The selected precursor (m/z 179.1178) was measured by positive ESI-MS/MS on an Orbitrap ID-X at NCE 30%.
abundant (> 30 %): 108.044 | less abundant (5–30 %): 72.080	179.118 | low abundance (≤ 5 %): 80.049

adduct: [M+H]+
neutral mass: 178.1106
candidate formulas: C10H14N2O (-0.5 ppm)
formula: C10H14N2O
fragments: 108.044 C6H6NO+; 80.049 C5H6N+; 72.080 C4H10N+
groups: amide; pyridine
smiles: CCN(CC)C(=O)c1cccnc1
name: Nikethamide
